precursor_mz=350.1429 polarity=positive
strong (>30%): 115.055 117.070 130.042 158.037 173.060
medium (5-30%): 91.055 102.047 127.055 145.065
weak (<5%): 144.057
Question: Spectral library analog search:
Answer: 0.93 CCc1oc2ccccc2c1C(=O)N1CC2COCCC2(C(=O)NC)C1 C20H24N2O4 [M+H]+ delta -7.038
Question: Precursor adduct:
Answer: [M+H]+
Question: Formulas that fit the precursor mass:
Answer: C18H23NO4S (+2.4 ppm), C10H20ClN9O3 (-6.1 ppm), C12H23ClF3N3O3 (-6.8 ppm), C14H16F5N5 (+8.7 ppm); 65 CHNOPSFCl formulas within 10 ppm
Question: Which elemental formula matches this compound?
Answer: C18H23NO4S
Question: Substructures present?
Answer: amide, sulfone, benzene ring, furan
Question: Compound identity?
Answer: 2-ethyl-N-(2-methanesulfonylcyclopentyl)-N-methyl-1-benzofuran-3-carboxamide
Question: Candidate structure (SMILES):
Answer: N(C)(C(=O)c1c(CC)oc2ccccc12)C1CCCC1S(C)(=O)=O
Question: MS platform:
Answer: Bruker timsTOF Pro 2
Question: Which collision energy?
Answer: 60 eV
Question: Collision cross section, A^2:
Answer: 176.5
